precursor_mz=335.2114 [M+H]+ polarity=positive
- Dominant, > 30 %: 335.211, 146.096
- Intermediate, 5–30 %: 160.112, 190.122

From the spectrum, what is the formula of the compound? C22H26N2O
Give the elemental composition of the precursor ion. C22H27N2O+
Groups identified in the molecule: alcohol, tertiary amine, benzene ring, indole
Assigned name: 1-(3,4-dihydro-2(1H)-isoquinolinyl)-3-(2,3-dimethyl-1H-indol-1-yl)-2-propanol
Proposed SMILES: Cc1c(C)n(CC(O)CN2CCc3ccccc3C2)c2ccccc12
Instrument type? Orbitrap ID-X
CE: NCE 20%
